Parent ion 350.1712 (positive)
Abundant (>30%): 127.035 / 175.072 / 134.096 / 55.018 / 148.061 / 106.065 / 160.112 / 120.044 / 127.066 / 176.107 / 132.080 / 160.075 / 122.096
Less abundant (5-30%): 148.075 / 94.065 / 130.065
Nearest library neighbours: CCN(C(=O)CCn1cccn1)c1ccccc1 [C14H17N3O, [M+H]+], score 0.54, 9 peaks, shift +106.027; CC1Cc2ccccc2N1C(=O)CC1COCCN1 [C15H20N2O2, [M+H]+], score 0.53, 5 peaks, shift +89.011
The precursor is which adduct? [M+H]+
Provide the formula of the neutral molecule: C18H19N7O
Molecular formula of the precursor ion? C18H20N7O+
Can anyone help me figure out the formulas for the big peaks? 176.107 C11H14NO+; 175.072 C7H7N6+; 160.112 C11H14N+; 148.061 C6H6N5+; 134.096 C9H12N+; 120.044 C7H6NO+; 106.065 C7H8N+; 55.018 C3H3O+
Q: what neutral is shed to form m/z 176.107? C7H6N6
Which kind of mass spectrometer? Orbitrap ID-X
Which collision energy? NCE 60%
